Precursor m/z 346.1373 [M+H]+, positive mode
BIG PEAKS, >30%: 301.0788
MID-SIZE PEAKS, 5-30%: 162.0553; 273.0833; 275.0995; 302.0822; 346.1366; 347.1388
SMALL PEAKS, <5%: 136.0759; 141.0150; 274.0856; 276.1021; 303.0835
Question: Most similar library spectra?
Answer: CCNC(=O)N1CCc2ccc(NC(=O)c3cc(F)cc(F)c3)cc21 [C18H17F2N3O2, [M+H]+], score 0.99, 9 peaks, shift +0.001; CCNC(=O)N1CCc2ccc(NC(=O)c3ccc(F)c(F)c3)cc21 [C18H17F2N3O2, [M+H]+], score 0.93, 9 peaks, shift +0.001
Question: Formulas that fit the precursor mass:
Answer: C13H20F5N3S (+0.6 ppm), C18H17F2N3O2 (+3.3 ppm), C15H24ClN3O2S (+6.5 ppm); 67 CHNOPSFCl formulas within 10 ppm
Question: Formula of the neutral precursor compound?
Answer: C18H17F2N3O2
Question: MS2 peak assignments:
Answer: 301.0788 C16H11F2N2O2+; 275.0995 C15H13F2N2O+; 273.0833 C15H11F2N2O+; 141.0150 C7H3F2O+
Question: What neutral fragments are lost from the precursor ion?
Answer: C2H7N (dimethylamine or ethylamine) to 301.0788
Question: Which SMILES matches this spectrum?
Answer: c1(F)c(F)cccc1C(=O)Nc1ccc2c(c1)N(C(=O)NCC)CC2
Question: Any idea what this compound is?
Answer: 6-(2,3-difluorobenzamido)-N-ethyl-2,3-dihydro-1H-indole-1-carboxamide
Question: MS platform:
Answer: Bruker timsTOF Pro 2
Question: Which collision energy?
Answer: 20 eV
Question: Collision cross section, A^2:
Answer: 182.2
